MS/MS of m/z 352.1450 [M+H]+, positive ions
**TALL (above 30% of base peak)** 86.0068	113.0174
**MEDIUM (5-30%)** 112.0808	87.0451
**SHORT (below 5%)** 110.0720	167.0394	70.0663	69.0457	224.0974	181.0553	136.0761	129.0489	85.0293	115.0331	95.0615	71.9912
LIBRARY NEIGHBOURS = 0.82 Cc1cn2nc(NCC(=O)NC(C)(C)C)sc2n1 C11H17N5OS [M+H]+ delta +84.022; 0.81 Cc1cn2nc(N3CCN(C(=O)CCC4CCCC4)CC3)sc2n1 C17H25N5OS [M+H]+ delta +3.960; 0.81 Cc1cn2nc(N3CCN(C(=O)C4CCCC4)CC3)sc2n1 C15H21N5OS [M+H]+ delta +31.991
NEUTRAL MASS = 351.1365
FORMULA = C15H21N5O3S
FRAGMENTS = 167.0394 C6H7N4S+; 87.0451 C4H7O2+; 70.0663 C4H8N+
SMILES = C1COC(CC(=O)N2CCN(c3nn4cc(C)nc4s3)CC2)CO1
NAME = 2-(1,4-dioxan-2-yl)-1-(4-{6-methylimidazo[2,1-b][1,3,4]thiadiazol-2-yl}piperazin-1-yl)ethan-1-one
INSTRUMENT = Bruker timsTOF Pro 2
COLLISION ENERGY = 60 eV
CCS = 186.5
